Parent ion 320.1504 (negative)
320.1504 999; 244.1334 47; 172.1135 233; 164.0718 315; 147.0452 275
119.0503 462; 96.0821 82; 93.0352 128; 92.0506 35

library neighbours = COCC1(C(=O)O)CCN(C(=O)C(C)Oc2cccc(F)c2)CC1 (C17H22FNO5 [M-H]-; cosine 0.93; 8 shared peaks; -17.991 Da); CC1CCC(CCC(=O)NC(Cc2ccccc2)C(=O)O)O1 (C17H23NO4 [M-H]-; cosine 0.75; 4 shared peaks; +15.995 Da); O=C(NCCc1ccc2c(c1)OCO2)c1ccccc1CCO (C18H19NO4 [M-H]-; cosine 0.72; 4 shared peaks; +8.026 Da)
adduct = [M-H]-
candidate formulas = C17H23NO5 (+0.2 ppm), C15H25F2NO2S (+0.8 ppm), C18H19N5O (-4.0 ppm), C12H24ClF4N3 (-5.6 ppm), C21H23NS (+8.0 ppm); 27 CHNOPSFCl formulas within 10 ppm
formula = C17H23NO5
fragments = 172.1135 C12H14N-; 164.0718 C9H10NO2-; 147.0452 C9H7O2-; 119.0503 C8H7O-; 93.0352 C6H5O-
groups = carboxylic acid; amide; methoxy; benzene ring; piperidine
smiles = C(OC)C1(C(=O)O)CCN(C(=O)C(C)Oc2ccccc2)CC1
instrument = Bruker timsTOF Pro 2
collision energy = 20 eV
ccs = 181.3
